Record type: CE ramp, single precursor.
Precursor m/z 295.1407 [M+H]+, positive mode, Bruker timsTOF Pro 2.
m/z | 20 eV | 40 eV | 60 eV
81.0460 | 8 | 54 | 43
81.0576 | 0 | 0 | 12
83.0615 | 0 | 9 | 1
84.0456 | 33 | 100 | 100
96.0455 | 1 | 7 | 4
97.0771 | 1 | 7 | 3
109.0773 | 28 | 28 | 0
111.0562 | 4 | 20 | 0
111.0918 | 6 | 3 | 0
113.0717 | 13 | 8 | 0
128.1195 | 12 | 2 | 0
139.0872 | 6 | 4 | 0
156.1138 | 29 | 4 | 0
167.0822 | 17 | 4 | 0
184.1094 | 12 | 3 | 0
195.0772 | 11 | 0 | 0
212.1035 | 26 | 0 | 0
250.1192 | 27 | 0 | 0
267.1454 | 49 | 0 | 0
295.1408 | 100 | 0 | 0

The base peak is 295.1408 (C13H19N4O4+) when the collision energy is low and 84.0456 (C4H6NO+) when it is high.
Formula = C13H18N4O4
Smiles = C1CC(C(=O)N2CC(OCc3nc(CC)no3)C2)NC1=O
Name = 5-{3-[(3-ethyl-1,2,4-oxadiazol-5-yl)methoxy]azetidine-1-carbonyl}pyrrolidin-2-one
